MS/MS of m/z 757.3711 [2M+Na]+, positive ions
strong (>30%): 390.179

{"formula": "C21H25N3O3", "instrument": "Bruker timsTOF Pro 2", "collision_energy": "40 eV", "ccs": "271.9"}
